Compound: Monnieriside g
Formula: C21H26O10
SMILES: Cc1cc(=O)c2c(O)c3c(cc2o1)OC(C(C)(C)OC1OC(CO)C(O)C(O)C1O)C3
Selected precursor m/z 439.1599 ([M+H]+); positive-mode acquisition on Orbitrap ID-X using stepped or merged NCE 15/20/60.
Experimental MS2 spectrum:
**Major (over 30%)** 277.107 205.049
**Moderate (5 to 30%)** 217.050 259.096 189.055
**Minor (up to 5%)** 244.073 241.086
